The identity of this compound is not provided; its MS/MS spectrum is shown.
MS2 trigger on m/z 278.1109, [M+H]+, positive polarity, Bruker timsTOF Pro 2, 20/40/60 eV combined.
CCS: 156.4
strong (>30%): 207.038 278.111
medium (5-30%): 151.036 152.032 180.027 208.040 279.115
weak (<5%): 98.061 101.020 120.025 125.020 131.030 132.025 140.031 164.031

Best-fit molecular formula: C14H13F2N3O
Best-matching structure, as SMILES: O=C(c1c[nH]nc1-c1c(F)cccc1F)N1CCCC1
